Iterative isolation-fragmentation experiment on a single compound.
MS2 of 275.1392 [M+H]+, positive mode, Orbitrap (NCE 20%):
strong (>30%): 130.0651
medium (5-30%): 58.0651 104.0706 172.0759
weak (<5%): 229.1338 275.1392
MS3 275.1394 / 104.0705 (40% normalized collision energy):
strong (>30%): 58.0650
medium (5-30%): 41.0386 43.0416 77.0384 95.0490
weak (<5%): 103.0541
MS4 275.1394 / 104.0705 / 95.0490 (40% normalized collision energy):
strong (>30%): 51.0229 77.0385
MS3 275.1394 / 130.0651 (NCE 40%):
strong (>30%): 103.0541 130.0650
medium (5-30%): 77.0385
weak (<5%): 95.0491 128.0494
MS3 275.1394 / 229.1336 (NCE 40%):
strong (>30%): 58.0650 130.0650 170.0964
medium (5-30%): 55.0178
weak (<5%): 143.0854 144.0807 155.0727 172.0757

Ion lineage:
C15H19N2O3+, minus C11H9NO gives C4H10NO2+
C15H19N2O3+, minus C6H11NO3 gives C9H8N+
C15H19N2O3+, minus CH2O2 gives C14H17N2O+
Formula	C15H18N2O3
Class	Carboxylic acids and derivatives / Amino acids, peptides, and analogues
Smiles	CCC(NC(=O)CCc1c[nH]c2ccccc12)C(=O)O
Name	2-{[3-(1H-indol-3-yl)propanoyl]amino}butanoic acid
